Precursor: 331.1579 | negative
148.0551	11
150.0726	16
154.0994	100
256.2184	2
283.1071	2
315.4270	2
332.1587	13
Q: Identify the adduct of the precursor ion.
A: [M-H]-
Q: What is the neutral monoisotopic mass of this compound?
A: 332.1649
Q: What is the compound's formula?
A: C17H21FN4O2
Q: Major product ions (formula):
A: 150.0726 C9H9FN-; 148.0551 C9H7FN-
Q: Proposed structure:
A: COCCc1cc(NC(=O)NC2CC2c2ccc(F)cc2)n(C)n1
Q: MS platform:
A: Bruker timsTOF Pro 2
Q: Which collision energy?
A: 20 eV
Q: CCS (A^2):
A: 201.2
